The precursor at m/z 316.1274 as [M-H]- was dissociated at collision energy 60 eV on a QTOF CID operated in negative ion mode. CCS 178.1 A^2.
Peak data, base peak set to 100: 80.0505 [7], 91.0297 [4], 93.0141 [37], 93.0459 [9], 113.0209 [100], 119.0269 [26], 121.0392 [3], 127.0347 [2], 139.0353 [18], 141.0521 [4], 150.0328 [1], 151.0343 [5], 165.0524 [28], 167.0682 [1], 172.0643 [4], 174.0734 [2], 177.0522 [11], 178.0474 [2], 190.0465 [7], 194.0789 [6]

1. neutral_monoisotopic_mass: 317.1340
2. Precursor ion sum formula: C17H16F2N3O-
3. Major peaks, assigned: 165.0524 C10H7F2-; 139.0353 C8H5F2-; 119.0269 C6H3N2O-; 113.0209 C6H3F2-; 93.0141 C6H2F-
4. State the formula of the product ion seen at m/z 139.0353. C8H5F2-
5. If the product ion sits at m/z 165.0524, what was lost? C7H9N3O
6. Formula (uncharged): C17H17F2N3O
7. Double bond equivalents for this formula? 10
8. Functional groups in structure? urea, benzene ring, pyridine, piperidine, aryl fluoride
9. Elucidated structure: O=C(Nc1cccnc1)N1CCC(c2ccc(F)c(F)c2)CC1
